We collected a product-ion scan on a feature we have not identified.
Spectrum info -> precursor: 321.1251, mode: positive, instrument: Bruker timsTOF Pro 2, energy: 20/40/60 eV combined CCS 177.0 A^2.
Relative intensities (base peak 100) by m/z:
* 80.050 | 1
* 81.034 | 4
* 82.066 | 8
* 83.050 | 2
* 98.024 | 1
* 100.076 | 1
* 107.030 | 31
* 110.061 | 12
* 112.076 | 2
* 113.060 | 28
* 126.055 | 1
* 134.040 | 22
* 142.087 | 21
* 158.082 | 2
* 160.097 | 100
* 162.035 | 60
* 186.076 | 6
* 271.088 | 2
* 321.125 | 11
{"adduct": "[M+H]+", "formula": "C16H17FN2O4", "smiles": "C1(O)(C(=O)OC)CCN(C(=O)c2cc3cc(F)ccc3[nH]2)CC1", "name": "methyl 1-(5-fluoro-1H-indole-2-carbonyl)-4-hydroxypiperidine-4-carboxylate"}
